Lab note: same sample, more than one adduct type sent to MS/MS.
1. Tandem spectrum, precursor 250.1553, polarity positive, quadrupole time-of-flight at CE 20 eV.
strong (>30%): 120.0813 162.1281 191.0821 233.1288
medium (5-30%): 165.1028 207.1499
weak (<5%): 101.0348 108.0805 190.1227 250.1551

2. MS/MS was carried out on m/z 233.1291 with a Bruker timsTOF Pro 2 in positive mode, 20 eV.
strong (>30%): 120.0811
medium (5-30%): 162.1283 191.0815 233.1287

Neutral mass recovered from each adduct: 249.1480 from 250.1553 as [M+H]+; 249.1484 from 233.1291 as [M+H-NH3]+.
Formula: C13H19N3O2
Fragments: from the [M+H-NH3]+ precursor, 191.0815 C10H11N2O2+; 162.1283 C11H16N+; 120.0811 C8H10N+
Smiles: Cc1ccccc1N(CC(=O)NC(N)=O)C(C)C
